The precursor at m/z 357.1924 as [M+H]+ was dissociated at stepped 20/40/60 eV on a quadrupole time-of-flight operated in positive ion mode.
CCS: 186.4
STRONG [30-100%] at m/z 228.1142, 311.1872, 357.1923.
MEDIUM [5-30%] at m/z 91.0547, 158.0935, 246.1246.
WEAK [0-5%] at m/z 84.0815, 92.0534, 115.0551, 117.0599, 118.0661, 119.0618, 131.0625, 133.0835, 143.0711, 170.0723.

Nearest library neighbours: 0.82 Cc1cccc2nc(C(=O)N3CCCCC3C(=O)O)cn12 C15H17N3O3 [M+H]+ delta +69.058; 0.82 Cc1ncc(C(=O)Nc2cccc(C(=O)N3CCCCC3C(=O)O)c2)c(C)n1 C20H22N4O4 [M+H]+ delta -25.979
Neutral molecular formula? C19H24N4O3
Diagnostic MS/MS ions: 91.0547 = benzyl/tropylium; 84.0815 = tetrahydropyridinium (piperidine type)
Which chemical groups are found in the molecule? carboxylic acid, amide, benzene ring, piperidine
Can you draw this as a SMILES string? C(=O)(c1nc(C)n(-c2ccccc2C(C)C)n1)N1CCCCC1C(=O)O
